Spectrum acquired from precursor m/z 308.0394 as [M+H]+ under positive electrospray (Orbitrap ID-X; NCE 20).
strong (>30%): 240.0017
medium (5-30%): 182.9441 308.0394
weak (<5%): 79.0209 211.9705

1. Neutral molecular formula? C13H14BrN3O
2. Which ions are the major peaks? 240.0017 C10H11BrNO+; 182.9441 C7H4BrO+
3. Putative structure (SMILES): O=C(NCCCn1ccnc1)c1ccccc1Br
